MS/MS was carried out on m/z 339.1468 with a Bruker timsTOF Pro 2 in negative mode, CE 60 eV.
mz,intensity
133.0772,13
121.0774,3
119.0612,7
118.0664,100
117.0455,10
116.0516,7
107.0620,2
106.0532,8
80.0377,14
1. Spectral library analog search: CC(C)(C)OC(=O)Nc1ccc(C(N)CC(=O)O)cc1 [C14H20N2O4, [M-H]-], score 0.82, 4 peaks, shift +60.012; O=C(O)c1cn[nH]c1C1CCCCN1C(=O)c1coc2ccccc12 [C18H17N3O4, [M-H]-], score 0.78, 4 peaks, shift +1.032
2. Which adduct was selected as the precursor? [M-H]-
3. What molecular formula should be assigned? C18H20N4O3
4. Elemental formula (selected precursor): C18H19N4O3-
5. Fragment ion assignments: 133.0772 C8H9N2-, 118.0664 C8H8N-, 80.0377 C4H4N2-
6. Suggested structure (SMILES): O=C(O)c1cn[nH]c1C1CCCCN1C(=O)c1ccnc(C2CC2)c1
